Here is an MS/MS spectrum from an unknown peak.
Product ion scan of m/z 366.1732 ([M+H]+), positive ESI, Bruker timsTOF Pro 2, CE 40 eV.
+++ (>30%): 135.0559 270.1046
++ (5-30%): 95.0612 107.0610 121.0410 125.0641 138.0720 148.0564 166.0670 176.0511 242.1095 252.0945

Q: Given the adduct [M+H]+, what is the neutral mass? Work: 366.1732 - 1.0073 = 365.1659 Da.
Tolerance 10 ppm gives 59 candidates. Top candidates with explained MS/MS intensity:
C12H22ClF2N9 +1.2 ppm, 84%
C20H20FN5O +2.0 ppm, 100%
C13H28N5O3PS +2.4 ppm, 88%
C12H24FN7O3S +3.8 ppm, 84%
C15H23N7O2S +6.9 ppm, 92%
Preferred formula C20H20FN5O -- +2.0 ppm, RDBE 13, strongest fragment support.
How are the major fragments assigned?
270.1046 C15H13FN3O+, loss of C5H8N2
135.0559 C7H7N2O+, loss of C13H14FN3
121.0410 C6H5N2O+, loss of C14H16FN3
Substructures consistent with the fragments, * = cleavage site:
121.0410 *C(=O)N(*)c1ccccn1
Assigned: N-cyclopentyl-1-(4-fluoro-2-methylphenyl)-N-(pyridin-2-yl)-1H-1,2,3-triazole-4-carboxamide / C20H20FN5O / Cc1cc(F)ccc1-n1cc(C(=O)N(c2ccccn2)C2CCCC2)nn1
Caveat: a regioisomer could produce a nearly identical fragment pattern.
